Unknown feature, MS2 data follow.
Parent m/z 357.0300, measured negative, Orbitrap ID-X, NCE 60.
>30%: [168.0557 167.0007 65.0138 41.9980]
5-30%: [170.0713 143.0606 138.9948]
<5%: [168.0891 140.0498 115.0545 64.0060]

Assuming [M-H]-, subtracting the adduct gives 357.0300 + 1.0073 = 358.0373 Da for the neutral.
Of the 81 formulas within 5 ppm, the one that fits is C17H12Cl2N4O (-4.3 ppm, RDBE 13).
The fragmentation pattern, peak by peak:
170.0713 C10H8N3-, loss of C7H3Cl2NO
168.0557 C10H6N3-, loss of C7H5Cl2NO
143.0606 C9H7N2-, loss of C8H4Cl2N2O
65.0138 C3HN2-, loss of C14H10Cl2N2O
41.9980 CNO-, loss of C16H11Cl2N3; cyanate
Confirmed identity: 2,4-dichloro-N'-[(3-phenyl-1H-pyrazol-4-yl)methylene]benzohydrazide, C17H12Cl2N4O, O=C(NN=Cc1cn[nH]c1-c1ccccc1)c1ccc(Cl)cc1Cl
